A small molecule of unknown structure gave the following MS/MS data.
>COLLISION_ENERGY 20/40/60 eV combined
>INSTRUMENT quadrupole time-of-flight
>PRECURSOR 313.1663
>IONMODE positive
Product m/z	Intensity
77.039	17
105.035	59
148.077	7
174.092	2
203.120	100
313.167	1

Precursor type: [M+H]+. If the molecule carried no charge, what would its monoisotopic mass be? 312.1586. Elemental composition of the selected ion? C17H21N4O2+. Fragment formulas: 203.120 C12H15N2O+; 105.035 C7H5O+; 77.039 C6H5+. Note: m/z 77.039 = C6H5+. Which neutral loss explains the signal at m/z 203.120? C5H6N2O. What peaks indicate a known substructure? 105.035 = benzoyl; 77.039 = phenyl. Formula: C17H20N4O2. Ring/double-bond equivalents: 10. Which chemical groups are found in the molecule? amide; tertiary amine; benzene ring; piperazine. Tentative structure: O=C(c1ccccc1)N1CCN(Cc2nc(C3CC3)no2)CC1.
